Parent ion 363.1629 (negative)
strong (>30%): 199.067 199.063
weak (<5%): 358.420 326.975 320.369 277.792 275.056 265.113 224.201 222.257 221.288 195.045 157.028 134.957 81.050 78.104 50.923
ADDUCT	[M-H]-
FORMULA	C21H21FN4O
FRAGMENTS	199.063 C10H7N4O-; 195.045 C11H5N3O-
GROUPS	amide, benzene ring, aryl fluoride
SMILES	Cc1nc(-c2cccc(NC(=O)C3(c4cccc(F)c4)CCCC3)c2)n[nH]1
INSTRUMENT	Bruker timsTOF Pro 2
COLLISION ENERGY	40 eV
CCS	200.7
